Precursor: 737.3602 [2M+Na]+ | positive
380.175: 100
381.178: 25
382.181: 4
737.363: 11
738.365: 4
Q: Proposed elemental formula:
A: C20H24FN3O2
Q: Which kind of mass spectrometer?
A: Bruker timsTOF Pro 2
Q: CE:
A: 20 eV
Q: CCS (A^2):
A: 266.7
